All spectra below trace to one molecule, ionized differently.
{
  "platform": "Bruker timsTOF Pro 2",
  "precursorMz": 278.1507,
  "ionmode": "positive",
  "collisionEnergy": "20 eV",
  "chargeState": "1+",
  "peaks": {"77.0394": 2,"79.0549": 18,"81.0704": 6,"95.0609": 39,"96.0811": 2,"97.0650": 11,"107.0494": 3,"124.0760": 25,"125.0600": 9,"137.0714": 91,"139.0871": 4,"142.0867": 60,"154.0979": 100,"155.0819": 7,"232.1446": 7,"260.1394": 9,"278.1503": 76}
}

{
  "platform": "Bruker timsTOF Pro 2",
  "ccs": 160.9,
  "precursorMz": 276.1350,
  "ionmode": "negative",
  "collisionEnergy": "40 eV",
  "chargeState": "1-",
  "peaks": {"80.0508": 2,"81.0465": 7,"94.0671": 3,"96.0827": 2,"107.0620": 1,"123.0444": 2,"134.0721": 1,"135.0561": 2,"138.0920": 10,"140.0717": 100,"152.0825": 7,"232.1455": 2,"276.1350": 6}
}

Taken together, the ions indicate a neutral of 277.1434 from 278.1507 as [M+H]+; 277.1423 from 276.1350 as [M-H]-.
Formula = C14H19N3O3
Fragments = from the [M-H]- precursor, 152.0825 C7H10N3O-, 140.0717 C7H10NO2-, 138.0920 C8H12NO-, 94.0671 C6H8N-, 81.0465 C4H5N2-
Smiles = Cn1cc(CCC(=O)NC2CC(C(=O)O)C3CC23)cn1
Name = rac-(1R,2R,4S,5S)-4-[3-(1-methyl-1H-pyrazol-4-yl)propanamido]bicyclo[3.1.0]hexane-2-carboxylic acid
